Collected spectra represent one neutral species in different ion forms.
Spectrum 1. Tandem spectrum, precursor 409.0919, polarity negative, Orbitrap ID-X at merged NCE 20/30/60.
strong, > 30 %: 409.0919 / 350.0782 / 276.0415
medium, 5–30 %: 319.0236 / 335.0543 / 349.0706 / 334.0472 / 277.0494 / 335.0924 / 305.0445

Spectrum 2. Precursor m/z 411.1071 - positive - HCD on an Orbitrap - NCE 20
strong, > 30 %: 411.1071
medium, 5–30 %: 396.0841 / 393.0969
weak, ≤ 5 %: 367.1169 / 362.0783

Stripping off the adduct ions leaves 410.0992 from 409.0919 as [M-H]-; 410.0998 from 411.1071 as [M+H]+.
Question: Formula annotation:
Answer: C22H18O8
Question: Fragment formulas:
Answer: from the [M+H]+ precursor, 396.0841 C21H16O8+; 393.0969 C22H17O7+; 367.1169 C21H19O6+
Question: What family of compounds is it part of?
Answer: Arylnaphthalene lignans
Question: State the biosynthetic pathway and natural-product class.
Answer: Shikimates and Phenylpropanoids / Lignans
Question: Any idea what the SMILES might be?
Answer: COc1cc(-c2c3c(c(O)c4cc5c(cc24)OCO5)COC3=O)cc(OC)c1OC
Question: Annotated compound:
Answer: Dehydropodophyllotoxin
